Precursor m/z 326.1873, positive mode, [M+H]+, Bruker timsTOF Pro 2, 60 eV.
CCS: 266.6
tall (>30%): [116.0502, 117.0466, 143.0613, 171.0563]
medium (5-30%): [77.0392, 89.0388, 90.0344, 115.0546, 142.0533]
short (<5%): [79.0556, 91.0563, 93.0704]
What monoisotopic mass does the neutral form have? 325.1790
Which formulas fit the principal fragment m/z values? 171.0563 C10H7N2O+; 143.0613 C9H7N2+; 142.0533 C9H6N2+; 116.0502 C8H6N+; 89.0388 C7H5+
Substructure-indicative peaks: 77.0392 = phenyl
From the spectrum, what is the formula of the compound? C19H23N3O2
Which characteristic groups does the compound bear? amide, benzene ring, pyrazole
Inferred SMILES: CC1(C)C(NC(=O)c2ccc(-n3cccn3)cc2)C2CCCOC21
